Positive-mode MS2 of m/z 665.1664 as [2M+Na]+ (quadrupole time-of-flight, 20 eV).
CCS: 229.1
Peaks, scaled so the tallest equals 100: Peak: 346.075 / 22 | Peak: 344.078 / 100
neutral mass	321.0880
formula	C15H16ClN3O3
